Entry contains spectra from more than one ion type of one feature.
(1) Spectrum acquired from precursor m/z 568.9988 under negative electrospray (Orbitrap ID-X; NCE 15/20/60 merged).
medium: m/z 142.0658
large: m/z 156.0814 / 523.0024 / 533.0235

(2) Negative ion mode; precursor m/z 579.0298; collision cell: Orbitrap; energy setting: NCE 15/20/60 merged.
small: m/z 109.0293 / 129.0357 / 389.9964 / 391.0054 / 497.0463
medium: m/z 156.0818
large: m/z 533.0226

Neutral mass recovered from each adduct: 534.0294 from 568.9988 as [M+Cl]-, 534.0316 from 579.0298 as [M+HCOO]-.
{"formula": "C25H18Cl3FN2O4", "fragments": "from the [M+Cl]- precursor, 533.0235 C25H17Cl3FN2O4-; 156.0814 C11H10N-; 142.0658 C10H8N-", "smiles": "c1ccc(C=CC(=O)O)c2c(C)cn(C(=O)c3c(-c4c(Cl)cc(Cl)cc4Cl)noc3C(C)(C)F)c12", "name": "Safusidenib"}
